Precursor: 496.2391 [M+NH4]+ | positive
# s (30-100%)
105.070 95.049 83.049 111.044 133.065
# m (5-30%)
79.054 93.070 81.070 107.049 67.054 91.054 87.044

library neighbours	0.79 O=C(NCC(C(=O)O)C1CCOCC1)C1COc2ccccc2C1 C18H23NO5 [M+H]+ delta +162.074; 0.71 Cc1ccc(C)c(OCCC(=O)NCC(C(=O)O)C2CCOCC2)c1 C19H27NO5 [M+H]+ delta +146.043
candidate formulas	C21H34O12 (+0.5 ppm), C18H34F3N2O7P (-0.6 ppm), C20H38ClF2O6P (-2.1 ppm); 127 CHNOPSFCl formulas within 5 ppm
formula	C21H34O12
fragments	133.065 C9H9O+, 111.044 C6H7O2+, 105.070 C8H9+, 95.049 C6H7O+, 93.070 C7H9+, 83.049 C5H7O+, 81.070 C6H9+, 79.054 C6H7+
class	Prenol lipids / Terpene glycosides
np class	Terpenoids; Monoterpenoids; Iridoids monoterpenoids
groups	ester; alcohol; glycoside
smiles	CC(C)CC(=O)OC1OC=C(COC2OC(CO)C(O)C(O)C2O)C2CC(O)C(O)(CO)C12
name	Kanokoside B
main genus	Viburnum
instrument	Orbitrap ID-X
collision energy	NCE 60
